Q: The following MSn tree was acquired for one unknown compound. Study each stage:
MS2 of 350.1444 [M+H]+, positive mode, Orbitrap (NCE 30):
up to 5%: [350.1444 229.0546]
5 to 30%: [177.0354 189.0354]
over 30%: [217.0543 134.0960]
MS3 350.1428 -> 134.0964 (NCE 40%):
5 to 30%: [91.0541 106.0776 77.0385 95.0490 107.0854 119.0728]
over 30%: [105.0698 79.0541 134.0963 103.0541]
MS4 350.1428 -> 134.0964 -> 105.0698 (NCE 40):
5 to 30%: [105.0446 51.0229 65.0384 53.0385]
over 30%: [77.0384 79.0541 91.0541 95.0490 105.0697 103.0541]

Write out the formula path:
C19H20N5S+ -(C10H8N4S)-> C9H12N+ -(CH3N)-> C8H9+
{"formula": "C19H19N5S", "smiles": "c1c(C)ccc(NCc2nnc(SCC#N)n2-c2ccccc2)c1C", "name": "({5-[(2,4-dimethylanilino)methyl]-4-phenyl-4H-1,2,4-triazol-3-yl}sulfanyl)acetonitrile"}
